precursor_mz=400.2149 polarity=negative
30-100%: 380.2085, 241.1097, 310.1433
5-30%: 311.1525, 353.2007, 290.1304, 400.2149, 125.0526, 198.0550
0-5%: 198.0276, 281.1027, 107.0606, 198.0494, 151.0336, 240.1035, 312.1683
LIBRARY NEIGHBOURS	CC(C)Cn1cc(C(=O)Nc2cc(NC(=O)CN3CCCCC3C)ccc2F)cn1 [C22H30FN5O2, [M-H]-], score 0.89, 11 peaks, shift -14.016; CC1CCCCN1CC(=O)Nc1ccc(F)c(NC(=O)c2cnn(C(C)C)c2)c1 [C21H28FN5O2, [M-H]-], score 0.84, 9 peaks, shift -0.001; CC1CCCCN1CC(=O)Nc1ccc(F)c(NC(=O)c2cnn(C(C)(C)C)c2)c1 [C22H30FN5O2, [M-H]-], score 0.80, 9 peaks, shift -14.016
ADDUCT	[M-H]-
FORMULA	C21H28FN5O2
SMILES	CCCn1cc(C(=O)Nc2cc(NC(=O)CN3CCCCC3C)ccc2F)cn1
INSTRUMENT	Bruker timsTOF Pro 2
COLLISION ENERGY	40 eV
CCS	195.5
